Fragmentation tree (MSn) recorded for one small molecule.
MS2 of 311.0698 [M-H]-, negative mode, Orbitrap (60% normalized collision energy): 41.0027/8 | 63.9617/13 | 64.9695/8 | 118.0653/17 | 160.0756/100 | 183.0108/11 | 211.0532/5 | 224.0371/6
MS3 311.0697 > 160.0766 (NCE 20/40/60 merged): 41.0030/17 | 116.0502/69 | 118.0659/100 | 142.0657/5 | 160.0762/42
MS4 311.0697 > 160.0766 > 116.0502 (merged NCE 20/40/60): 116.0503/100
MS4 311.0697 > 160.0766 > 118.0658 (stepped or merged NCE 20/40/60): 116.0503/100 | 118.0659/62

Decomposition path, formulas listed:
C13H15N2O5S- -(C3H5NO4S)-> C10H10NO- -(C2H4O)-> C8H6N-
C13H15N2O5S- -(C3H5NO4S)-> C10H10NO- -(C2H2O)-> C8H8N-
Q: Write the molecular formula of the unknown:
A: C13H16N2O5S
Q: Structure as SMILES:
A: CC(=O)N1CCc2ccc(S(=O)(=O)N(C)CC(=O)O)cc21
